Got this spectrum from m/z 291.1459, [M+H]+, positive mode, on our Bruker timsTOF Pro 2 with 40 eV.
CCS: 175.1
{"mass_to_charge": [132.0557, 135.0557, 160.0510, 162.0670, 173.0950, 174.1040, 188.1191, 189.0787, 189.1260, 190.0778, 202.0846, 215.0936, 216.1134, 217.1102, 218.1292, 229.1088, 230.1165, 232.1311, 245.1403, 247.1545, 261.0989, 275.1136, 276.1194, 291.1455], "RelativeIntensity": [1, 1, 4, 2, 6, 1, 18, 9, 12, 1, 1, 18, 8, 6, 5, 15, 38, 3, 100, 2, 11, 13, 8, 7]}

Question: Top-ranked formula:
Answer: C14H18N4O3
Question: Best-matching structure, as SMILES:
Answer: Cn1nc(C(C)(C)C)c2cc(C(=O)NCC(=O)O)cnc21
